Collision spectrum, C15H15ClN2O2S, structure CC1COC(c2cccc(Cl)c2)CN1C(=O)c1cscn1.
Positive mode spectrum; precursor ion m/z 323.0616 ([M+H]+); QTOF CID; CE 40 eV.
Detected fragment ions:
247.010 = 3 (C12H8ClN2S+), 194.074 = 7 (C11H13ClN+), 169.045 = 5, 165.036 = 2, 164.027 = 2 (C9H7ClN+), 142.079 = 8 (C11H10+), 141.071 = 3 (C11H9+), 139.031 = 3 (C8H8Cl+), 130.065 = 5, 125.016 = 5 (C7H6Cl+), 111.986 = 100 (C4H2NOS+), 111.002 = 24, 103.055 = 4 (C8H7+), 83.991 = 5 (C3H2NS+)
